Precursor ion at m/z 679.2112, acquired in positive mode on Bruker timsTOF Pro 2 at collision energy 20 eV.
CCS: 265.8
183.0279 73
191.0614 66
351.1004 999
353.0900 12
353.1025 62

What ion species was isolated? [2M+Na]+
Elemental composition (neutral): C15H16N6OS
Which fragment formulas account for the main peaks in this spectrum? 351.1004 C15H16N6NaOS+; 191.0614 C8H12N2NaS+; 183.0279 C7H4N4NaO+
Double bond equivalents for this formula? 11
SMILES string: Cc1csc(C(NC(=O)Nc2nnc3ccccn23)C2CC2)n1
Annotated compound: 3-[cyclopropyl(4-methyl-1,3-thiazol-2-yl)methyl]-1-{[1,2,4]triazolo[4,3-a]pyridin-3-yl}urea
